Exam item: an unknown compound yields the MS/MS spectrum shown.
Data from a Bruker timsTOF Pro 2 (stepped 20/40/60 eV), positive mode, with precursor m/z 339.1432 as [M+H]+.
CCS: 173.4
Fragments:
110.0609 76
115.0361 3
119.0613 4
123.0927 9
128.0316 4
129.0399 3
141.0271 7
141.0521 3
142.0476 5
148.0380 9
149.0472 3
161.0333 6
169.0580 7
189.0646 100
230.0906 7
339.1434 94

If [M+H]+ is correct, the neutral compound is 339.1432 - 1.0073 = 338.1359 Da.
Accurate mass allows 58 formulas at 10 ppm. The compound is C16H17F3N4O (+1.4 ppm, 9 rings plus double bonds).
Product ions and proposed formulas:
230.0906 C10H11F3N3+, loss of C6H7NO
189.0646 C8H8F3N2+, loss of C8H10N2O
161.0333 C6H4F3N2+, loss of C10H14N2O
Portions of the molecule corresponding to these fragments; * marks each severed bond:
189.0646 *Cn1nc(C(F)(F)F)c2c1CCC2
Compound: Cc1cc(N(C)C(=O)Cn2nc(C(F)(F)F)c3c2CCC3)ccn1; Formula: C16H17F3N4O
